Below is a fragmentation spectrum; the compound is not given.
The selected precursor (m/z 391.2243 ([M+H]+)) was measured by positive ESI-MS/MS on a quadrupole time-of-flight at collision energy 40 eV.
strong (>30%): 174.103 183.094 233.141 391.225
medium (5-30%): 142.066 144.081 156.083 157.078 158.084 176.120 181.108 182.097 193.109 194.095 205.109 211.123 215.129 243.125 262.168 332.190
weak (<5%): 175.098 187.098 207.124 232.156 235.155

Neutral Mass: 390.2168
Precursor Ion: C22H27N6O+
Fragments: 233.141 C12H17N4O+, 183.094 C12H11N2+, 174.103 C10H12N3+
Formula: C22H26N6O
Rdbe: 13
Groups: amide, secondary amine, aniline nitrogen, benzene ring, pyridine, pyrrolidine, pyrimidine
Smiles: CNC(=O)c1nc(C)c(C)c(N2CCC(NCc3nccc4ccccc34)C2)n1
